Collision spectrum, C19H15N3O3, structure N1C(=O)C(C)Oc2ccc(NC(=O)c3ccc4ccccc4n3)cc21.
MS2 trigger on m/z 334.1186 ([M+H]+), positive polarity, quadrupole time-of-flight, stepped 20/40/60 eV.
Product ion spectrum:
+++ (above 30% of base peak)	128.050 [C9H6N+]
++ (5-30%)	334.119 [C19H16N3O3+]; 316.108 [C19H14N3O2+]; 156.045 [C10H6NO+]; 101.039 [C8H5+]
+ (below 5%)	77.039 [C6H5+]
CCS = 185.7
